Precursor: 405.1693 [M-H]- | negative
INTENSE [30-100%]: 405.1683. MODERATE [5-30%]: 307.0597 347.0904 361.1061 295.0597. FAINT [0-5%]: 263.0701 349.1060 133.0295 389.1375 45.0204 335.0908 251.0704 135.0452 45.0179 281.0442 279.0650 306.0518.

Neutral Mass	406.1780
Candidate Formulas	C18H23FN6O4 (+0.2 ppm), C18H29ClF2N4S (-0.9 ppm), C25H26O5 (-3.6 ppm), C13H26N8O5S (+4.7 ppm); 67 CHNOPSFCl formulas within 5 ppm
Formula	C25H26O5
Fragments	349.1060 C21H17O5-; 295.0597 C17H11O5-; 263.0701 C17H11O3-
Neutral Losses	C4H8 (butene) to 349.1060
Class	Isoflavans
Np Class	Shikimates and Phenylpropanoids; Isoflavonoids; Isoflavones
Groups	phenol, benzene ring, prenyl
Smiles	CC(C)=CCc1c(O)c(CC=C(C)C)c2occ(-c3ccc(O)cc3)c(=O)c2c1O
Name	6,8-diprenylgenistein
Reported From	Millettia pachycarpa, Glycyrrhiza uralensis, Glycyrrhiza inflata, Euchresta horsfieldii and others
Instrument	Orbitrap ID-X
Collision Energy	stepped or merged NCE 20/60
